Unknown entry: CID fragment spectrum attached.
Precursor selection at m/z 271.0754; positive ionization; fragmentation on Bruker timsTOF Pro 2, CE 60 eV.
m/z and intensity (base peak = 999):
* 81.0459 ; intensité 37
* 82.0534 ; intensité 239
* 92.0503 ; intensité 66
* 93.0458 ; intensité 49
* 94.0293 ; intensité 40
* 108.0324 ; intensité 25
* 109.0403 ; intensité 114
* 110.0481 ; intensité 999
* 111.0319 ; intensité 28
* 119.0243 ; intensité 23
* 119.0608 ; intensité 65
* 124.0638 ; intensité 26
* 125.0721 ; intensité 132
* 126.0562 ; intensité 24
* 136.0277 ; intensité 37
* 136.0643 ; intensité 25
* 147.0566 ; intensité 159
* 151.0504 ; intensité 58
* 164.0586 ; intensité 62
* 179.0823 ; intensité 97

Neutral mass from [M+H]+: 271.0754 - 1.0073 = 270.0681 Da.
Note: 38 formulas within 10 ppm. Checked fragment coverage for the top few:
C10H12FN4O2P -0.2 ppm, 100%
C9H8F2N6O2 +1.6 ppm, 100%
C11H14N2O4S +2.6 ppm, 100%
C9H11FN6OS -6.6 ppm, 100%
Both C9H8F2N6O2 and C11H14N2O4S rationalize the MS/MS pattern to the same extent, and the correct formula is C11H14N2O4S (+2.6 ppm, RDBE 6).
Main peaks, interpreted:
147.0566 C8H7N2O+, loss of C3H8O3S
125.0721 C6H9N2O+, loss of C5H6O3S
110.0481 C5H6N2O+, loss of C6H9O3S
109.0403 C5H5N2O+, loss of C6H10O3S
82.0534 C4H6N2+, loss of C7H9O4S
All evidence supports C11H14N2O4S with the connectivity C1C(C(=O)Nc2ccc(OC)nc2)CCS1(=O)=O.
